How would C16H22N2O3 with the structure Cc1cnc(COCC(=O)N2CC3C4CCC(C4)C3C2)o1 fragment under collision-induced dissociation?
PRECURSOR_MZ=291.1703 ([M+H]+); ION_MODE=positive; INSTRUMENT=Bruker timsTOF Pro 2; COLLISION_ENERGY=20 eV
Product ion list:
[96.0447,0.52] / [138.1277,0.06] / [154.0501,0.63] / [196.1334,1.00] / [291.1706,0.94]
